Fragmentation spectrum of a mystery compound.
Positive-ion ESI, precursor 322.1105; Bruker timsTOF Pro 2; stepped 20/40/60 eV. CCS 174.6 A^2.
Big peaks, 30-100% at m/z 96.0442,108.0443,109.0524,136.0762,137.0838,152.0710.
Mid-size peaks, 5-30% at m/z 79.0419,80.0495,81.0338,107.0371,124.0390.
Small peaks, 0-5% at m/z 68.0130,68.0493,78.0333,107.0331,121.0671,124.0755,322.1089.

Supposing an [M+H]+ ion, M works out to 322.1105 - 1.0073 = 321.1032 Da.
Elemental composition C16H19NO4S (-0.8 ppm, RDBE 8), picked from 50 formulas within 10 ppm.
Fragments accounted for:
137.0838 C8H11NO+, loss of C8H9O3S
136.0762 C8H10NO+, loss of C8H10O3S
109.0524 C6H7NO+, loss of C10H13O3S
108.0443 C6H6NO+, loss of C10H14O3S
107.0371 C6H5NO+, loss of C10H15O3S
80.0495 C5H6N+, loss of C11H14O4S
79.0419 C5H5N+, loss of C11H15O4S
Here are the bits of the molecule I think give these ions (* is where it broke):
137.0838 *Nc1ccc(OCC)cc1
136.0762 *Nc1ccc(OCC)cc1
109.0524 *Nc1ccc(O*)cc1
108.0443 *Nc1ccc(O*)cc1
Match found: C16H19NO4S / CCOc1ccc(NS(=O)(=O)c2cc(C)ccc2OC)cc1
